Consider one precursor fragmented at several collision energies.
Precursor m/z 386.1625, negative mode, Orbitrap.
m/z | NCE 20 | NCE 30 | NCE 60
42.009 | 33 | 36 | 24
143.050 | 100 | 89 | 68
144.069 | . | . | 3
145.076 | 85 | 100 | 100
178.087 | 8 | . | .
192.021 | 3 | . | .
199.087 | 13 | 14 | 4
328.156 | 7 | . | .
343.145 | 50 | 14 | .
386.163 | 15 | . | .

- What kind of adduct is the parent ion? [M-H]-
- State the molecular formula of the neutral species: C22H21N5O2
- Inferred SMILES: Cc1ccc(-n2nnnc2CNC(=O)COc2ccc3ccccc3c2)cc1C
